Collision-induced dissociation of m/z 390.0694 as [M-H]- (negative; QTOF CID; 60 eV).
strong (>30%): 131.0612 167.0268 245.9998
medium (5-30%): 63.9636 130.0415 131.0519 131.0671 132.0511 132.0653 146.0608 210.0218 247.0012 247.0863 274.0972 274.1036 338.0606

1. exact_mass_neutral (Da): 391.0757
2. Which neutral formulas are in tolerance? C18H18ClN3O3S (+2.4 ppm), C12H16F2N7O2PS (-6.4 ppm), C10H19FN3O10P (-6.5 ppm); 177 CHNOPSFCl formulas within 10 ppm
3. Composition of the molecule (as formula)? C18H18ClN3O3S
4. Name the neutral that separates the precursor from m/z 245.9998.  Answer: C9H8N2
5. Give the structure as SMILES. Cc1cccc2nc(CNS(=O)(=O)c3cc(Cl)c4c(c3)CC(C)O4)cn12
6. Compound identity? 7-chloro-2-methyl-N-({5-methylimidazo[1,2-a]pyridin-2-yl}methyl)-2,3-dihydro-1-benzofuran-5-sulfonamide
